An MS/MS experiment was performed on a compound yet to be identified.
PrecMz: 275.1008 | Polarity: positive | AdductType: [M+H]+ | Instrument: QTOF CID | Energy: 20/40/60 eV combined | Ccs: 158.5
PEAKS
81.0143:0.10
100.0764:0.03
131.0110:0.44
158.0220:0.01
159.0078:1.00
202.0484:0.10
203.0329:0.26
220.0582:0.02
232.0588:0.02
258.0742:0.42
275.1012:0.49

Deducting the [M+H]+ adduct from the precursor gives 275.1008 - 1.0073 = 274.0935 Da.
Filtering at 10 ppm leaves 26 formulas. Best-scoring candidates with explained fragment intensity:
C7H19FN4O2S2 +0.6 ppm, 91%
C8H19ClN2O6 +1.3 ppm, 75%
C7H19N2O7P +2.0 ppm, 96%
C12H13F3N2O2 +2.2 ppm, 99%
C10H10N8O2 +3.1 ppm, 96%
With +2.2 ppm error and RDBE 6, C12H13F3N2O2 fits the fragments better than the alternatives.
Formulas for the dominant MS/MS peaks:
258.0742 C12H11F3NO2+, loss of ammonia (H3N)
203.0329 C9H6F3O2+, loss of C3H8N2
202.0484 C9H7F3NO+, loss of C3H7NO
159.0078 C7H2F3O+, loss of C5H12N2O
131.0110 C6H2F3+, loss of C6H12N2O2
Annotated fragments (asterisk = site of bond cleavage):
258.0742 *CC1CN(C(=O)c2cc(F)c(F)c(F)c2)CCO1
159.0078 *C(=O)c1cc(F)c(F)c(F)c1
131.0110 *c1cc(F)c(F)c(F)c1
Output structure NCC1CN(C(=O)c2cc(F)c(F)c(F)c2)CCO1, formula C12H13F3N2O2.
